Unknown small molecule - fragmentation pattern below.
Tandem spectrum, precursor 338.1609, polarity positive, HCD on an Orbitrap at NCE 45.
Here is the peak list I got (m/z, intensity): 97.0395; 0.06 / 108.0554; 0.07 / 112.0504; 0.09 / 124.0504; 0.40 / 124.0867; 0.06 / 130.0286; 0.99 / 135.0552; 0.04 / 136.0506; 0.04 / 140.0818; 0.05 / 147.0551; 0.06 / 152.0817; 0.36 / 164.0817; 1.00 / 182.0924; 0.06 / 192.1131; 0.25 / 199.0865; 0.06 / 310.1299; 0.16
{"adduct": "[M+H]+", "formula": "C18H19N5O2", "groups": "amide; aniline nitrogen; nitrile; benzene ring; pyrrolidine", "smiles": "CCOc1nccnc1N1CCC(NC(=O)c2ccc(C#N)cc2)C1", "name": "4-CYANO-N-[1-(3-ETHOXYPYRAZIN-2-YL)PYRROLIDIN-3-YL]BENZAMIDE"}
